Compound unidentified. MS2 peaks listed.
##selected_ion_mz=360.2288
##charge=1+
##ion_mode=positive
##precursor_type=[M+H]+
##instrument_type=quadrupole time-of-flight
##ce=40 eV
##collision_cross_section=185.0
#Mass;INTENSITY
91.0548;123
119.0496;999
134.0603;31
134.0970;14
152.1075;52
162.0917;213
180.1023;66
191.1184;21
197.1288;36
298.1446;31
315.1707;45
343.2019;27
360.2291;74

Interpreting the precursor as [M+H]+ gives M = 360.2288 - 1.0073, i.e. 359.2215 Da.
For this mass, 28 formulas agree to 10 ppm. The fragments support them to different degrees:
C13H29N9OS -0.2 ppm, 89%
C20H29N3O3 +1.8 ppm, 98%
C14H30N7O2P +4.6 ppm, 98%
C13H26FN9O2 +6.1 ppm, 94%
C16H25N9O +9.2 ppm, 88%
Rather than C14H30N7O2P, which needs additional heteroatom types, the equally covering C20H29N3O3 is selected (+1.8 ppm, RDBE 8).
So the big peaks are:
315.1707 C18H23N2O3+, loss of dimethylamine or ethylamine (C2H7N)
197.1288 C10H17N2O2+, loss of C10H13NO
180.1023 C10H14NO2+, loss of C10H16N2O
162.0917 C10H12NO+, loss of C10H18N2O2
152.1075 C9H14NO+, loss of C11H16N2O2
119.0496 C8H7O+, loss of C12H23N3O2
91.0548 C7H7+, loss of C13H23N3O3; benzyl/tropylium
Final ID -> CN(C)C(=O)c1cccc(CN2CCC(C3OCCC3C(N)=O)CC2)c1 | C20H29N3O3
